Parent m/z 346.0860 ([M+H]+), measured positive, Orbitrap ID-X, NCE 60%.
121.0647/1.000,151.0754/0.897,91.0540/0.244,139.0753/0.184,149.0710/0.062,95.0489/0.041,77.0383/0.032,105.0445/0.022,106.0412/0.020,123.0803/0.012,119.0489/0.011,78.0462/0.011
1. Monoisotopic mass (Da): 345.0783
2. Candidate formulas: C14H9F2N7O2 (+0.4 ppm), C16H15N3O4S (+1.1 ppm), C11H18F3N3O2S2 (-1.5 ppm), C13H19ClF3NO2S (+2.9 ppm), C10H16N7O3PS (+4.1 ppm); 47 CHNOPSFCl formulas within 5 ppm
3. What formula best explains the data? C16H15N3O4S
4. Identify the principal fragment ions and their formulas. 151.0754 C9H11O2+; 121.0647 C8H9O+; 91.0540 C7H7+
5. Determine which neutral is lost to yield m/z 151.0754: C7H5N3O2S
6. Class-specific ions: 121.0647 = methoxybenzyl, 91.0540 = benzyl/tropylium, 77.0383 = phenyl
7. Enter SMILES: COc1ccc(CNc2ncnc3c(C(=O)O)csc23)c(OC)c1
